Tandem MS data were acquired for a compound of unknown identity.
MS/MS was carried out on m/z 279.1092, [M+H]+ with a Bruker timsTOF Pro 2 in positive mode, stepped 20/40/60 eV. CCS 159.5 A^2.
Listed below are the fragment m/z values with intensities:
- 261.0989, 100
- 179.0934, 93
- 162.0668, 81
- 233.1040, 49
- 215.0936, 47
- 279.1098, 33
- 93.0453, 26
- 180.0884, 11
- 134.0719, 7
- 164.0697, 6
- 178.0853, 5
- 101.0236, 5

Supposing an [M+H]+ ion, M works out to 279.1092 - 1.0073 = 278.1019 Da.
Neutral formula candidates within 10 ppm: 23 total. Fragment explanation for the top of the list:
C12H14N4O4 +1.5 ppm, 98%
C10H16F2N4OS +2.3 ppm, 56%
C7H15ClN8O2 +4.6 ppm, 70%
C10H11FN8O -7.4 ppm, 64%
C12H15ClN6 -9.9 ppm, 59%
m/z 215.0936 -> C11H11N4O+ (from C12H14N4O4); no match within C7H15ClN8O2.
Looks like C12H14N4O4 is the answer: fragments fit, +1.5 ppm, RDBE 8.
Formulas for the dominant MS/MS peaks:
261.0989 C12H13N4O3+, loss of water (H2O)
233.1040 C11H13N4O2+, loss of formic acid (or H2O + CO) (CH2O2)
215.0936 C11H11N4O+, loss of CH4O3
179.0934 C8H11N4O+, loss of C4H4O3
162.0668 C8H8N3O+, loss of C4H7NO3
We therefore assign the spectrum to C(CC(=O)Nc1ccc2c(n1)n(C)c(=O)n2C)C(=O)O, a compound of formula C12H14N4O4.
